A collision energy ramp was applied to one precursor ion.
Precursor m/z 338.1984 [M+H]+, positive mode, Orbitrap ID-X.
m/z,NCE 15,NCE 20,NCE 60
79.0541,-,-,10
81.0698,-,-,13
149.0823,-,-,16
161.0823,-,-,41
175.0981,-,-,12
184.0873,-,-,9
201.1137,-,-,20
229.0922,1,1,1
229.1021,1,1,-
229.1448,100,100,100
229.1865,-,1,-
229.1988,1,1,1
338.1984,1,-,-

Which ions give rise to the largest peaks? 229.1448 C13H17N4+, 201.1137 C11H13N4+, 175.0981 C9H11N4+, 161.0823 C8H9N4+, 149.0823 C7H9N4+, 81.0698 C6H9+
Assigned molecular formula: C19H23N5O
Compound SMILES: Cc1cc2c(N3CCC(COc4ccncc4C)CC3)nccn2n1
